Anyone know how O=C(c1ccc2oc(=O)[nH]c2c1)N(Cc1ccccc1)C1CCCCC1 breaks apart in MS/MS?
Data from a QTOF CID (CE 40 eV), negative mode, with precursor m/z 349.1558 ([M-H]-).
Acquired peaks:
# s (>30%)
133.017 [C7H3NO2-]; 229.062 [C12H9N2O3-]; 257.093 [C14H13N2O3-]; 349.155 [C21H21N2O3-]
# m (5-30%)
161.012 [C8H3NO3-]; 201.031 [C10H5N2O3-]; 215.046 [C11H7N2O3-]; 267.077 [C15H11N2O3-]
